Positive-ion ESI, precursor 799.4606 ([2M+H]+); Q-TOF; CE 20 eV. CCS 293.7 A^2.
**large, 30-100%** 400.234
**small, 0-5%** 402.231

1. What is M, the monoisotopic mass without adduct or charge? 399.2270
2. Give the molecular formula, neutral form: C21H29N5O3
3. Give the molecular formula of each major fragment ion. 400.234 C21H30N5O3+
